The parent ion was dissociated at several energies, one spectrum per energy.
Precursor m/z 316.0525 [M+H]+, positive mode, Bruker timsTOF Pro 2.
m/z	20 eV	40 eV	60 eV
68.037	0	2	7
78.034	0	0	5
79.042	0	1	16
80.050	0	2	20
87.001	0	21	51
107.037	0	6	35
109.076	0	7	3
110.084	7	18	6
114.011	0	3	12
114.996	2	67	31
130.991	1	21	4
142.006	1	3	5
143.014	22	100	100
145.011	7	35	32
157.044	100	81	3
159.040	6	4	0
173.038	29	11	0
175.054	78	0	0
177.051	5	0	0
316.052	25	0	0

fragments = 175.054 C6H11N2O2S+; 173.038 C6H9N2O2S+; 157.044 C6H9N2OS+; 130.991 C3H3N2O2S+; 114.996 C3H3N2OS+; 114.011 C5H5ClN+; 110.084 C6H10N2+; 87.001 C2H3N2S+
formula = C12H14ClN3O3S
smiles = CC(C)n1cnc(S(=O)(=O)Nc2c(O)cccc2Cl)c1
